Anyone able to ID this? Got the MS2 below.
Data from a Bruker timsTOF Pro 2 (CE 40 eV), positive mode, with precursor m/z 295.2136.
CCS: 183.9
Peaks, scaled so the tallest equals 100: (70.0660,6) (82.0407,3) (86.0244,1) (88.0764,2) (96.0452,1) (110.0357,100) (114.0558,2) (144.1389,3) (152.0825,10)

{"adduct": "[M+H]+", "neutral_mass": "294.2056", "precursor_ion": "C15H27N4O2+", "fragments": "152.0825 C7H10N3O+, 144.1389 C8H18NO+, 110.0357 C4H4N3O+, 70.0660 C4H8N+", "diagnostic_ions": "70.0660 = pyrrolinium (proline/pyrrolidine immonium)", "formula": "C15H26N4O2", "rdbe": "5", "groups": "urea, pyrrolidine, pyrazole", "smiles": "CC(C)COC1CCN(C(=O)Nc2cnn(C(C)C)c2)C1"}
